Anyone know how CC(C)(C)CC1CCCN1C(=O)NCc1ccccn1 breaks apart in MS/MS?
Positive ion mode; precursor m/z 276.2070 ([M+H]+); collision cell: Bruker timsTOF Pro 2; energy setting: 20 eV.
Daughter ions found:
INTENSE: 135.056 [C7H7N2O+] / 142.160 [C9H20N+]
MODERATE: 168.139 [C10H18NO+] / 276.208 [C16H26N3O+] / 92.051 [C6H6N+]
CCS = 169.6
